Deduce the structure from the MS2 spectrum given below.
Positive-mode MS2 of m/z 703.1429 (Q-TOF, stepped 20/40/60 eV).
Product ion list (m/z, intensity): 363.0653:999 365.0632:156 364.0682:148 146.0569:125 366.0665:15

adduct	[2M+Na]+
formula	C14H17ClN4O2S
groups	sulfonamide, benzene ring, aryl chloride
smiles	c1nc2n(n1)CCCN2S(=O)(=O)c1cc(CCC)ccc1Cl
name	4-(2-chloro-5-propylbenzenesulfonyl)-4H,5H,6H,7H-[1,2,4]triazolo[1,5-a]pyrimidine
